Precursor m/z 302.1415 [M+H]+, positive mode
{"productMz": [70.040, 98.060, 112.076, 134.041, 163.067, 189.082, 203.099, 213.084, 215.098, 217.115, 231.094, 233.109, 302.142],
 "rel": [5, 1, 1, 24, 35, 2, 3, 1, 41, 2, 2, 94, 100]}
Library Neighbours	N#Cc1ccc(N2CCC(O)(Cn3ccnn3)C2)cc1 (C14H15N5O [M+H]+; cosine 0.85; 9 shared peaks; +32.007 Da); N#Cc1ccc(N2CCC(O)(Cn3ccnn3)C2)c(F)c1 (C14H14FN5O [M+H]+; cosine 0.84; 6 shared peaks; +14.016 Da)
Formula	C15H16FN5O
Fragments	233.109 C13H14FN2O+, 215.098 C13H12FN2+, 163.067 C9H8FN2+
Smiles	N#Cc1ccc(F)c(CN2CCC(O)(Cn3ccnn3)C2)c1
Instrument	Bruker timsTOF Pro 2
Collision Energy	20 eV
Ccs	162.5
